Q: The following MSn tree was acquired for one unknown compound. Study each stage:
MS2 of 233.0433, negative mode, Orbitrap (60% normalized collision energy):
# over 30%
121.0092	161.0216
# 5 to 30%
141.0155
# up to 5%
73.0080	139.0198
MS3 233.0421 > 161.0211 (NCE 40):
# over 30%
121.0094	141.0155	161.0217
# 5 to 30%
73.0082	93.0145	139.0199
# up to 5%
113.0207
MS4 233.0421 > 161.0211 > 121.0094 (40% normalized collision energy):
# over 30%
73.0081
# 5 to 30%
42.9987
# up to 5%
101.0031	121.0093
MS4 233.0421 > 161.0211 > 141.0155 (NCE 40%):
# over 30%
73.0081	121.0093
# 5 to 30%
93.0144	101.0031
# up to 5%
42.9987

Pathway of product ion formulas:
C10H8F3O3- -(FH5O3)-> C10H3F2- -(F2H2)-> C10H-
C10H8F3O3- -(FH5O3)-> C10H3F2- -(FH)-> C10H2F-
ADDUCT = [M-H]-
FORMULA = C10H9F3O3
NAME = 2-[4-(trifluoromethyl)phenoxy]propanoic Acid
SMILES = CC(Oc1ccc(C(F)(F)F)cc1)C(=O)O
